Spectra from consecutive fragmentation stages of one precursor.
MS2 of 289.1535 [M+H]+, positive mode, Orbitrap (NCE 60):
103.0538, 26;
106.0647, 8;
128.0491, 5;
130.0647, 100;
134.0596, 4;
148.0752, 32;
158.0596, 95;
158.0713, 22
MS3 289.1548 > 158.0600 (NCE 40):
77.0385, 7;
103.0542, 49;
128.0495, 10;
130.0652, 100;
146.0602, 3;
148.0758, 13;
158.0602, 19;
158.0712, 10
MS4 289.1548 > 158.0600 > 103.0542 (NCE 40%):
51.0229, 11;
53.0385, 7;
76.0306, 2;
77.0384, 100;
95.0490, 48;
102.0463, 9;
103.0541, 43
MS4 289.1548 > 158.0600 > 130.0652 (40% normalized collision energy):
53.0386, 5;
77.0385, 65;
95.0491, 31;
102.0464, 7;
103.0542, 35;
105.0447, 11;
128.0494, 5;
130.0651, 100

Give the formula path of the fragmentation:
C16H21N2O3+ -(C6H13NO2)-> C10H8NO+ -(C2HNO)-> C8H7+
C16H21N2O3+ -(C6H13NO2)-> C10H8NO+ -(CO)-> C9H8N+
Formula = C16H20N2O3
Class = Carboxylic acids and derivatives
Smiles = CC(C)CC(NC(=O)c1ccc2ccn(C)c2c1)C(=O)O
